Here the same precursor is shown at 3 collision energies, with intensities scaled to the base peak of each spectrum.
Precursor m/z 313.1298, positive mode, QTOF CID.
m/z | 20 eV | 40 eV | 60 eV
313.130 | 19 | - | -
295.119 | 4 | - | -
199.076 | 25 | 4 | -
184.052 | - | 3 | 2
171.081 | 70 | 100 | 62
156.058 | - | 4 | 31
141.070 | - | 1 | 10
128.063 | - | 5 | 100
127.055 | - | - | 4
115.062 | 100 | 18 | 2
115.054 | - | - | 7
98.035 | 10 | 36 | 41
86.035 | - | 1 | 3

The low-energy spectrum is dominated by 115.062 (C3H7N4O+), the high-energy spectrum by 128.063 (C10H8+).
Question: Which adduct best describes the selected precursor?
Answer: [M+H]+
Question: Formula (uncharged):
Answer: C16H16N4O3
Question: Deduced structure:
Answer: COc1ccc2cccc(CC(=O)NCc3n[nH]c(=O)[nH]3)c2c1
